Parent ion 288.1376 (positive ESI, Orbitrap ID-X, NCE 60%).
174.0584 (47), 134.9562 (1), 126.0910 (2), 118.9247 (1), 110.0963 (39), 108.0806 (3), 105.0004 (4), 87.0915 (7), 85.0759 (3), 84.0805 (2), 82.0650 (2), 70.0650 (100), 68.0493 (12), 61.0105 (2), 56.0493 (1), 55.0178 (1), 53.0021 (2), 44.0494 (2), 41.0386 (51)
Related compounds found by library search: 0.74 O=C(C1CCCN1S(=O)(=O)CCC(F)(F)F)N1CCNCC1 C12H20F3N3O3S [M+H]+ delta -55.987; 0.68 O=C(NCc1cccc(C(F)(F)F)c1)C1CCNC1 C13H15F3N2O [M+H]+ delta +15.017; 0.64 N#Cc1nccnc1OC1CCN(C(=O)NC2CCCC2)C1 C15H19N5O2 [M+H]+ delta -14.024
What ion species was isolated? [M+H]+
Monoisotopic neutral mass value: 287.1304
What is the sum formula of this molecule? C12H21N3O3S
What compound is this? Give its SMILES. O=C(C1CCCN1S(=O)(=O)C1CC1)N1CCNCC1
